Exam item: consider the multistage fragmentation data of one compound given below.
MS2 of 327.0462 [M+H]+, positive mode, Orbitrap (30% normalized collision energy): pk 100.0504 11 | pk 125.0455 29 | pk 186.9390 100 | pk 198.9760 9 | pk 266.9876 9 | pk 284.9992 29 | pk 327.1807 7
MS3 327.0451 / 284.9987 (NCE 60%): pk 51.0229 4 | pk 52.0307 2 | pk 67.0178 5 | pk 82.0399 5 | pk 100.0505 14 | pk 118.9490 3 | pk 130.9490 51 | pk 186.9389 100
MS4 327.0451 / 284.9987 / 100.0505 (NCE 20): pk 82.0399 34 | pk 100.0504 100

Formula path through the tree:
C12H16BrN4O2+, minus C3H6 gives C9H10BrN4O2+
Q: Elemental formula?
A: C12H15BrN4O2
Q: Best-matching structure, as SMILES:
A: Cc1cc(Br)oc1C(=O)NCc1nncn1C(C)C
